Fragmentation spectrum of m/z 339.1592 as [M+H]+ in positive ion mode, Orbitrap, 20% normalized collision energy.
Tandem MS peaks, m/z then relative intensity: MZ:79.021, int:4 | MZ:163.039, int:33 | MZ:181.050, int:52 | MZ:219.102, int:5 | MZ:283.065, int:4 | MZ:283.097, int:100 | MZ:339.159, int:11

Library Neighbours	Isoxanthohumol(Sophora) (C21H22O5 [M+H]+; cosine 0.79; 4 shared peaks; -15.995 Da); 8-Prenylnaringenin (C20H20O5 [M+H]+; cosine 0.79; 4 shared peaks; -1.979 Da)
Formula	C21H22O4
Fragments	283.097 C17H15O4+, 219.102 C13H15O3+, 163.039 C9H7O3+
Class	Phenylpropanoids and polyketides / Linear 1,3-diarylpropanoids
Np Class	Shikimates and Phenylpropanoids > Flavonoids
Smiles	COc1ccc(C(=O)C=Cc2ccc(O)cc2)c(O)c1CC=C(C)C
Name	4-Hydroxyderricin
Reported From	Angelica keiskei, Angelica archangelica
